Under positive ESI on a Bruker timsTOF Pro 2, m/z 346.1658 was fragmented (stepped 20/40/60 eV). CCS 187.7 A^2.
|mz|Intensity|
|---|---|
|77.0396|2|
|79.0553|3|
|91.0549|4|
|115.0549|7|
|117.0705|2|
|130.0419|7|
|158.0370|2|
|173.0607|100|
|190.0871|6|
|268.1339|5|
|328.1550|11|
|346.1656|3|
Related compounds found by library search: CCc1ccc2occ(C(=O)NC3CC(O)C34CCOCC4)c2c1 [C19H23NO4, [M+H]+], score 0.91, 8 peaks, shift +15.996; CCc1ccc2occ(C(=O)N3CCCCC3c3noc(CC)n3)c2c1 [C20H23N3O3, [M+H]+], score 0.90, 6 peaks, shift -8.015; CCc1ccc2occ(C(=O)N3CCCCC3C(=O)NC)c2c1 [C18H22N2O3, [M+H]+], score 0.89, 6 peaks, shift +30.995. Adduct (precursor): [M+H]+. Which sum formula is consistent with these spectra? C19H23NO5. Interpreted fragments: 328.1550 C19H22NO4+, 268.1339 C17H18NO2+, 190.0871 C11H12NO2+, 173.0607 C11H9O2+, 130.0419 C9H6O+, 115.0549 C9H7+, 91.0549 C7H7+, 79.0553 C6H7+. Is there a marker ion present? 91.0549 = benzyl/tropylium. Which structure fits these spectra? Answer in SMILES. CCc1ccc2occ(C(=O)NCC3CC(C(=O)OC)CC3O)c2c1.
